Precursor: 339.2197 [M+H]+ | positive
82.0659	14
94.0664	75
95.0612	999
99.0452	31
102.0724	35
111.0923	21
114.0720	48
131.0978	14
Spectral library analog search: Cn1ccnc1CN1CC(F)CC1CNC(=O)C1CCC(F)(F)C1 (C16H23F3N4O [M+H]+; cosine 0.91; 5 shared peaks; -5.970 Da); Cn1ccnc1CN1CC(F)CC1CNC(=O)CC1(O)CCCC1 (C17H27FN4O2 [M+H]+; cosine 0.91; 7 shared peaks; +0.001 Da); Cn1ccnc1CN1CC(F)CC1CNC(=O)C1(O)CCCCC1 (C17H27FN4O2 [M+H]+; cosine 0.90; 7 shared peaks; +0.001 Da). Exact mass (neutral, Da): 338.2118. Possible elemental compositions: C19H31ClN2O (-0.2 ppm), C17H27FN4O2 (+1.8 ppm), C18H36Cl2O (-5.6 ppm), C10H24F2N10O (+6.4 ppm); 25 CHNOPSFCl formulas within 10 ppm. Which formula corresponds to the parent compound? C17H27FN4O2. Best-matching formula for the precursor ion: C17H28FN4O2+. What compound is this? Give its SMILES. O=C(NCC1CC(F)CN1Cc1nccn1C)C1CC(OCC)C1. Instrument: Bruker timsTOF Pro 2. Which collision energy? 60 eV. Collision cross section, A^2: 176.9.
